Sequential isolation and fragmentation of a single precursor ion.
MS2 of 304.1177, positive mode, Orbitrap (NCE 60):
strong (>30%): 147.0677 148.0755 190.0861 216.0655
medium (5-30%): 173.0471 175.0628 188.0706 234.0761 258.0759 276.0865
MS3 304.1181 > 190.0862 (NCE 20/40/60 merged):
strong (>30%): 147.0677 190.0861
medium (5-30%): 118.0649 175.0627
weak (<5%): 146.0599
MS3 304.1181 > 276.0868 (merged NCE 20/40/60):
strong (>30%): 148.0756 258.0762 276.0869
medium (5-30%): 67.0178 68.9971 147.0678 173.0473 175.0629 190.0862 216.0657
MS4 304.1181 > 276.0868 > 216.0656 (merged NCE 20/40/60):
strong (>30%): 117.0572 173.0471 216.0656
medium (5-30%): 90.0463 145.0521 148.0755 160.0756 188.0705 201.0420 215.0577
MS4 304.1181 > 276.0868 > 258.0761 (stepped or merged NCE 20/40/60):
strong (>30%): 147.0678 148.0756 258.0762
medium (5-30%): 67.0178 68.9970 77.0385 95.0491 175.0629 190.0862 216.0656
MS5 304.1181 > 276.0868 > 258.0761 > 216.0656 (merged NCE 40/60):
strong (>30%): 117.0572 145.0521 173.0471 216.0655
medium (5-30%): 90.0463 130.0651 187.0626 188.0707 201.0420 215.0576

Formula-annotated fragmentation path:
C16H18NO5+ -(C5H6O3)-> C11H12NO2+
C16H18NO5+ -(C2H4)-> C14H14NO5+ -(C2H4O2)-> C12H10NO3+
C16H18NO5+ -(C2H4)-> C14H14NO5+ -(H2O)-> C14H12NO4+ -(C2H2O)-> C12H10NO3+
Q: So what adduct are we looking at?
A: [M+H]+
Q: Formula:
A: C16H17NO5
Q: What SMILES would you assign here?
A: CCOC(=O)c1c(O)cc(=O)n(-c2ccc(OC)cc2)c1C
